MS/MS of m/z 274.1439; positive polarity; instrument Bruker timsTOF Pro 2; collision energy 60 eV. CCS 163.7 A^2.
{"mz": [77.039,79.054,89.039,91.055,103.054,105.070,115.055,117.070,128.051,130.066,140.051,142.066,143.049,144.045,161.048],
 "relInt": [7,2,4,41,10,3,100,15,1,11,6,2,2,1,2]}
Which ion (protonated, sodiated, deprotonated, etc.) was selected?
[M+H]+
Give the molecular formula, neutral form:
C16H19NO3
Mass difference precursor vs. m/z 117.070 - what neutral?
C7H11NO3
Diagnostic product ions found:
91.055 = benzyl/tropylium; 77.039 = phenyl
What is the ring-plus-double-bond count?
8
Q: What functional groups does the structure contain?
carboxylic acid; amide; benzene ring
What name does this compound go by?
2-(1-ethylcyclopropanecarbonyl)-1,2,3,4-tetrahydroisoquinoline-5-carboxylic acid
Proposed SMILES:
CCC1(C(=O)N2CCc3c(cccc3C(=O)O)C2)CC1
